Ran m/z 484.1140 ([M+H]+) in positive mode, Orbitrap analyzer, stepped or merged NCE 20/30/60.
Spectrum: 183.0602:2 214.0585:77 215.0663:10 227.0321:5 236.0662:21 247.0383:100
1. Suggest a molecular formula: C24H19F2N3O4S
2. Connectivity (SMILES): O=C1c2c(O)c(=O)ccn2N(C2c3ccccc3SCc3c2ccc(F)c3F)C2COCCN12
3. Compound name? Baloxavir
